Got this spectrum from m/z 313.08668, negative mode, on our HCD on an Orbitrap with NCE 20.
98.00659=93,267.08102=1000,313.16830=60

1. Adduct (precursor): [M+HCOO]-
2. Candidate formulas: C12H16N2O3S (+1.2 ppm), C15H12F4 (+3.6 ppm), C7H11F3N6O2 (-4.0 ppm), C7H17ClN6OS (+4.4 ppm); 15 CHNOPSFCl formulas within 5 ppm
3. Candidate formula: C12H16N2O3S
4. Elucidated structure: Cc1ncsc1C(=O)N1CCC(CC(=O)O)CC1
